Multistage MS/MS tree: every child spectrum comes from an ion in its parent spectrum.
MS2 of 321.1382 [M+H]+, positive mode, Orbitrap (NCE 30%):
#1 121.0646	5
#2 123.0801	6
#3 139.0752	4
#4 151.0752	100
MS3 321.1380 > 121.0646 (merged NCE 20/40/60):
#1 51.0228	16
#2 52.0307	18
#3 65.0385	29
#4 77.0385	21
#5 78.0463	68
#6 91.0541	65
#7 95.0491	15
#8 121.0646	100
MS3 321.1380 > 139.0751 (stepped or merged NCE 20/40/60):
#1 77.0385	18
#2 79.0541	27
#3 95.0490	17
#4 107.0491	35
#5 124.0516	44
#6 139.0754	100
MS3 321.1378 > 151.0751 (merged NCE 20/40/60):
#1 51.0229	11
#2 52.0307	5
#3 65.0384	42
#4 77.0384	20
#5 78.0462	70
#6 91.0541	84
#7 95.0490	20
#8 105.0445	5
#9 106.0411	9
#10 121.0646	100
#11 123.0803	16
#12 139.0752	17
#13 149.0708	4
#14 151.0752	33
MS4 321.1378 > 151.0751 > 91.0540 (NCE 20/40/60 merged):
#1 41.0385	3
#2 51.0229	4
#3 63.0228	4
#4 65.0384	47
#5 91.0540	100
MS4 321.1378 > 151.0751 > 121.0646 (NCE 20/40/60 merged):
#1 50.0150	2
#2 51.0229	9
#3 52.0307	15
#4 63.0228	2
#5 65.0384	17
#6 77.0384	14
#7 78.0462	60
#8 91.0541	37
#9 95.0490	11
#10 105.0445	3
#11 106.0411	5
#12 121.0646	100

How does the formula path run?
C15H21N4O2S+ -(C7H12N4OS)-> C8H9O+
C15H21N4O2S+ -(C7H10N4S)-> C8H11O2+
C15H21N4O2S+ -(C6H10N4S)-> C9H11O2+ -(C2H4O2)-> C7H7+
C15H21N4O2S+ -(C6H10N4S)-> C9H11O2+ -(CH2O)-> C8H9O+
Molecular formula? C15H20N4O2S
Top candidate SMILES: C1CN(Cc2cc(OC)ccc2OC)CCN1c1nncs1
Name: 1-[(2,5-dimethoxyphenyl)methyl]-4-(1,3,4-thiadiazol-2-yl)piperazine
